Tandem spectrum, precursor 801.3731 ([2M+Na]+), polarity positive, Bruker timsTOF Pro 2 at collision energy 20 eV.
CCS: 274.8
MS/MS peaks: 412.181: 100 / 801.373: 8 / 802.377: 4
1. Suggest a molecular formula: C21H25F2N3O2
